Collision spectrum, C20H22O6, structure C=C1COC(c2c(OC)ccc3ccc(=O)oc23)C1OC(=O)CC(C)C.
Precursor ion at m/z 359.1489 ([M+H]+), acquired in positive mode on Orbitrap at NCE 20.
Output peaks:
159.044,3
187.039,9
189.055,12
215.071,3
229.086,22
257.081,100
275.091,4
